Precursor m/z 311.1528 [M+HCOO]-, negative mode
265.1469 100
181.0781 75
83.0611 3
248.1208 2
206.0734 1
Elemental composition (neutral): C13H19FN4O. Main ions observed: 265.1469 C13H18FN4O-, 83.0611 C4H7N2-. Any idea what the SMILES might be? CC(C)NC(N)=NCCNC(=O)c1ccc(F)cc1. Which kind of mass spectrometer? Bruker timsTOF Pro 2. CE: 20 eV. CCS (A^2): 174.8.
